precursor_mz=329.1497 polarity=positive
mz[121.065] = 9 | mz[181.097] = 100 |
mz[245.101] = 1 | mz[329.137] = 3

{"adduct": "[M+H]+", "candidate_formulas": "C18H20N2O4 (+0.4 ppm), C11H20N8O2S (-1.7 ppm), C12H21N6O3P (+3.5 ppm), C13H29ClN2OS2 (+4.4 ppm); 25 CHNOPSFCl formulas within 5 ppm", "formula": "C18H20N2O4", "groups": "amide; methoxy; benzene ring", "smiles": "COc1ccc(CC(=O)NNC(=O)Cc2ccc(OC)cc2)cc1", "instrument": "Orbitrap ID-X", "collision_energy": "NCE 15%"}
